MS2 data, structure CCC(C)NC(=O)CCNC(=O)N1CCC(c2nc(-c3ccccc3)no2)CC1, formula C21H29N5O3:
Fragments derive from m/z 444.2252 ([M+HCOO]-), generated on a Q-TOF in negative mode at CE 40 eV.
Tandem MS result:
major: 114.0912 [C6H12NO-], 169.0979 [C8H13N2O2-], 228.1135 [C13H14N3O-] | moderate: 97.0765 [C5H9N2-], 126.0914 [C7H12NO-], 143.1192 [C7H15N2O-], 398.2182 [C21H28N5O3-] | minor: 143.1149, 199.0758, 398.2033
Ion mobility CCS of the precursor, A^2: 216.5
